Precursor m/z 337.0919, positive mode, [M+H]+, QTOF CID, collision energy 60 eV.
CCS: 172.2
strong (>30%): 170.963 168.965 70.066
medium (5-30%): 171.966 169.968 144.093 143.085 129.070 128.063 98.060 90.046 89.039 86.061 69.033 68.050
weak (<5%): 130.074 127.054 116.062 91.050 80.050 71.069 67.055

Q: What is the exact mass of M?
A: 336.0837
Q: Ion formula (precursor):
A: C16H22BrN2O+
Q: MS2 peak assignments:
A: 168.965 C7H6Br+; 129.070 C10H9+; 98.060 C5H8NO+; 86.061 C4H8NO+; 70.066 C4H8N+
Q: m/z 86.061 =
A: C4H8NO+
Q: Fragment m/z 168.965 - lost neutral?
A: C9H16N2O
Q: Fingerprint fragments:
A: 70.066 = pyrrolinium (proline/pyrrolidine immonium)
Q: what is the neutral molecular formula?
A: C16H21BrN2O
Q: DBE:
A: 7
Q: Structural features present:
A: amide; secondary amine; benzene ring; pyrrolidine; aryl bromide
Q: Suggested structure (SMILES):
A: O=C(NCC1(c2ccc(Br)cc2)CCC1)C1CCNC1
Q: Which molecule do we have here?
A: N-{[1-(4-bromophenyl)cyclobutyl]methyl}pyrrolidine-3-carboxamide
